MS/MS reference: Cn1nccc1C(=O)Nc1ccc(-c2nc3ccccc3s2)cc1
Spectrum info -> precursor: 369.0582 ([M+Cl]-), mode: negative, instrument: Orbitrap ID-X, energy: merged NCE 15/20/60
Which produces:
(41.9980,5)
(54.0343,22)
(80.9799,3)
(81.0452,20)
(116.9569,2)
(225.0478,4)
(251.0273,3)
(333.0815,100)
